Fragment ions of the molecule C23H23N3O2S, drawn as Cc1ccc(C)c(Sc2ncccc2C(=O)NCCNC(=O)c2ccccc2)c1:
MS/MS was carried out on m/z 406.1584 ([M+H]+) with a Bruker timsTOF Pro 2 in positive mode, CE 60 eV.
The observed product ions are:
peaks <- data.frame(MZ = c(105.0339, 242.0640, 199.0458, 227.0409, 148.0764, 214.0695, 198.0381, 77.0392, 210.0918, 181.0891, 213.0613, 212.0539, 209.0840, 226.0329, 180.0818, 215.0606),
  I = c(1.00, 0.97, 0.67, 0.59, 0.55, 0.50, 0.45, 0.31, 0.26, 0.20, 0.19, 0.13, 0.13, 0.12, 0.12, 0.12),
  ann = c("C7H5O+", "C14H12NOS+", "C12H9NS+", "C13H9NOS+", "C9H10NO+", "C13H12NS+", "C12H8NS+", "C6H5+", NA, NA, "C13H11NS+", "C13H10NS+", NA, "C13H8NOS+", NA, NA))
Ion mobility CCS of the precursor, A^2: 203.5
